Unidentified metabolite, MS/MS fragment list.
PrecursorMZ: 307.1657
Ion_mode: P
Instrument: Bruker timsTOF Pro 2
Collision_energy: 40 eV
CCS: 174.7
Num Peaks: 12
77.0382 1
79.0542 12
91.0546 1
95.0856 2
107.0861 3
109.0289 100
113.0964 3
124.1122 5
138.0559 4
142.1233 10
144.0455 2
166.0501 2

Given [M+H]+, one obtains M = 307.1657 - 1.0073 = 306.1584 Da.
Within 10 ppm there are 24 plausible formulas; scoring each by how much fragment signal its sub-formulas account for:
C9H22N8O2S -0.7 ppm, 98%
C16H22N2O4 +1.5 ppm, 100%
C10H23N6O3P +4.9 ppm, 98%
C9H19FN8O3 +6.6 ppm, 97%
C14H21F3N2O2 +9.5 ppm, 97%
Parsimony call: C16H22N2O4 (+1.5 ppm, RDBE 7) beats C9H22N8O2S, which covers the fragments equally but needs more heteroatom kinds.
The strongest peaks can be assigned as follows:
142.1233 C8H16NO+, loss of C8H7NO3
138.0559 C7H8NO2+, loss of C9H15NO2
124.1122 C8H14N+, loss of C8H9NO4
109.0289 C6H5O2+, loss of C10H18N2O2
79.0542 C6H7+, loss of C10H16N2O4
Record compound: N-(2-{4-hydroxy-1-azaspiro[4.4]nonan-1-yl}-2-oxoethyl)-2-methylfuran-3-carboxamide [C16H22N2O4] C1CCC2(C1)C(O)CCN2C(=O)CNC(=O)c1ccoc1C
